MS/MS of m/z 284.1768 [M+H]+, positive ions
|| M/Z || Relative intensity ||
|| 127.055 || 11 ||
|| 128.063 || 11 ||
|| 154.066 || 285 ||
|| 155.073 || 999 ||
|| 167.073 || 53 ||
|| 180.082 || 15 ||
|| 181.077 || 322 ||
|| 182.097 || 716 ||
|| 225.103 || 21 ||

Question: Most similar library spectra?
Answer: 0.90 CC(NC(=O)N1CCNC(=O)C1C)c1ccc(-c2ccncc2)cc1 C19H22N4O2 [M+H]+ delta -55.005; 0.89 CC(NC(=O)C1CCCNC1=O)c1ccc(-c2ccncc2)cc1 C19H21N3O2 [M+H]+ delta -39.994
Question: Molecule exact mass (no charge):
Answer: 283.1685
Question: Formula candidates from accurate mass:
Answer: C15H26NO2P (-2.1 ppm), C17H21N3O (+3.7 ppm), C9H25N5O3S (+6.0 ppm), C14H25N3OS (-8.2 ppm); 14 CHNOPSFCl formulas within 10 ppm
Question: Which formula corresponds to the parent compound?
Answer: C17H21N3O
Question: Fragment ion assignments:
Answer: 182.097 C13H12N+, 181.077 C12H9N2+, 167.073 C12H9N+, 155.073 C11H9N+, 154.066 C11H8N+
Question: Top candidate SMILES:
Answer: CCN(C)C(=O)NC(C)c1ccc(-c2ccncc2)cc1
Question: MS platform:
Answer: Bruker timsTOF Pro 2
Question: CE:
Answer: 60 eV
